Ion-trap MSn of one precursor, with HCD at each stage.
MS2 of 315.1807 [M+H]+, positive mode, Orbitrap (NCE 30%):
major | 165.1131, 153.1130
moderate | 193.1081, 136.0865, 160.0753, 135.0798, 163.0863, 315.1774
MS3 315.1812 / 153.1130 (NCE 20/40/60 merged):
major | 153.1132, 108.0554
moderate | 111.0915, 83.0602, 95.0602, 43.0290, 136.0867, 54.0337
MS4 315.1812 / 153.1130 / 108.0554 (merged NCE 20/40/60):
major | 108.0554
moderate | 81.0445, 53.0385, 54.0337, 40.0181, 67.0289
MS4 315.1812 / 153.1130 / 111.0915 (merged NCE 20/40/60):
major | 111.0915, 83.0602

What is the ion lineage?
C17H23N4O2+, minus C10H10O2 gives C7H13N4+, minus C2H7N gives C5H6N3+
C17H23N4O2+, minus C10H10O2 gives C7H13N4+, minus CH2N2 gives C6H11N2+
Question: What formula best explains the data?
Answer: C17H22N4O2
Question: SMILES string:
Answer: CCn1ncc(C=NNC(=O)COc2cc(C)cc(C)c2)c1C
